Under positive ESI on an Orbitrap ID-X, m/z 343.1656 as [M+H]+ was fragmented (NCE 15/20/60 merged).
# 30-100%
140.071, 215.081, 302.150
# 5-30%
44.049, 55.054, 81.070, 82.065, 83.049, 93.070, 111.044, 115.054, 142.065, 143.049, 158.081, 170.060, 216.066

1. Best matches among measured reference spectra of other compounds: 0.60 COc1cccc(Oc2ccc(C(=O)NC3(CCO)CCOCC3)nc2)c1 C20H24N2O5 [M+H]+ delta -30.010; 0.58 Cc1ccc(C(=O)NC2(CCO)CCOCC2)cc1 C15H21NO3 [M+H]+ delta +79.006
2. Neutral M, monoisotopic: 342.1580
3. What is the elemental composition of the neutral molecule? C19H22N2O4
4. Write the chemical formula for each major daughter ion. 216.066 C12H10NO3+, 215.081 C12H11N2O2+, 170.060 C11H8NO+, 140.071 C7H10NO2+, 111.044 C6H7O2+, 83.049 C5H7O+, 82.065 C5H8N+, 81.070 C6H9+
5. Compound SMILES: O=C(NC1(CCO)CCOCC1)c1noc2c1CCc1ccccc1-2
